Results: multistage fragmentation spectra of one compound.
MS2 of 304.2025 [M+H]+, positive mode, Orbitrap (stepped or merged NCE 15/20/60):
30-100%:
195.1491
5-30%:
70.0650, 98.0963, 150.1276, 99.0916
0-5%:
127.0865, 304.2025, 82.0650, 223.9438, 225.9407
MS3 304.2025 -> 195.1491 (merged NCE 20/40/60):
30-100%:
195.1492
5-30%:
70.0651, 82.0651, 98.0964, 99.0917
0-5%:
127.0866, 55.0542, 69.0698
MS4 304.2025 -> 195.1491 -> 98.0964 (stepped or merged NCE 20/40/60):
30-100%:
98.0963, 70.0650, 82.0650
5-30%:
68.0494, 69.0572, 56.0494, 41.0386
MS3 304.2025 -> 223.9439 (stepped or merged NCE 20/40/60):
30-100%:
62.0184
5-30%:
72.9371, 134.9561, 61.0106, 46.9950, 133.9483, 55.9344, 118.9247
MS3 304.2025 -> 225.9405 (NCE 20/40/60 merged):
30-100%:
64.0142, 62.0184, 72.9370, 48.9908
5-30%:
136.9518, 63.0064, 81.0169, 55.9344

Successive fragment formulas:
C17H26N3O2+ -(C6H7NO)-> C11H19N2O+ -(C5H7NO)-> C6H12N+
Question: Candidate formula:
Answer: C17H25N3O2
Question: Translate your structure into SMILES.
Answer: C1(N2CCC(COc3ccncc3C)CC2)CCCNC1=O
